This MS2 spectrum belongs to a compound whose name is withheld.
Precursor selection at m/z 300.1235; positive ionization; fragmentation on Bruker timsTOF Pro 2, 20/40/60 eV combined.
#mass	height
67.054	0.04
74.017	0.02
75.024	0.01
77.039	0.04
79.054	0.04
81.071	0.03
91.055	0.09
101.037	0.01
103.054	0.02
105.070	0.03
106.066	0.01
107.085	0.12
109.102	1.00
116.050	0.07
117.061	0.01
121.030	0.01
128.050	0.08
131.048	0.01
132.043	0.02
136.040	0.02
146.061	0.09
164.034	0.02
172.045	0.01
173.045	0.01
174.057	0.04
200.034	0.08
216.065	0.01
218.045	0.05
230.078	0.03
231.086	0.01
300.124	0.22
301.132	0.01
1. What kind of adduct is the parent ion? [M+H]+
2. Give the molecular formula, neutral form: C17H17NO4
3. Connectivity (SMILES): CC1=CC(C)C2C(=O)N(c3ccc(C(=O)O)cc3)C(=O)C2C1
4. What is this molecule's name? 4-(4,6-dimethyl-1,3-dioxo-2,3,3a,4,7,7a-hexahydro-1H-isoindol-2-yl)benzoic acid
